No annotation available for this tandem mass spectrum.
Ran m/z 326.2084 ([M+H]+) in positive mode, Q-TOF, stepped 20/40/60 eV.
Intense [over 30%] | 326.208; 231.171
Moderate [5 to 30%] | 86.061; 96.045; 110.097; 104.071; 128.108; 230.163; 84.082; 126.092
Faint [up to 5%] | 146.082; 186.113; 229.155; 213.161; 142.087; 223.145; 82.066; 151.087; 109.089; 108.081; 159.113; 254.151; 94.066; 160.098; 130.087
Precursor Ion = C16H28N3O4+
Fragments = 231.171 C11H23N2O3+; 110.097 C7H12N+; 104.071 C4H10NO2+; 96.045 C5H6NO+; 86.061 C4H8NO+
Formula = C16H27N3O4
Rdbe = 5
Smiles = Cc1oncc1CN1CC(COCC(=O)N(C)C)OC(C)(C)C1
